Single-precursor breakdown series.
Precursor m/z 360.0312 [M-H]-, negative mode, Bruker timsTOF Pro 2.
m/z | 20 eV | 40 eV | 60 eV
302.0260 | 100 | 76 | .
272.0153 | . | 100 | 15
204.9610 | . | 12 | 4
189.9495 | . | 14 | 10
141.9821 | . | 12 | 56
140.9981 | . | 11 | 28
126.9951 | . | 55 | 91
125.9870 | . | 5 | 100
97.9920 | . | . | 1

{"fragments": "302.0260 C12H13ClNO4S-; 272.0153 C11H11ClNO3S-; 189.9495 C6H3ClO3S-; 126.9951 C6H4ClO-", "formula": "C14H16ClNO6S", "smiles": "O=C(O)COc1ccc(S(=O)(=O)NCC2=CCCOC2)cc1Cl", "name": "2-(2-chloro-4-{[(5,6-dihydro-2H-pyran-3-yl)methyl]sulfamoyl}phenoxy)acetic acid"}
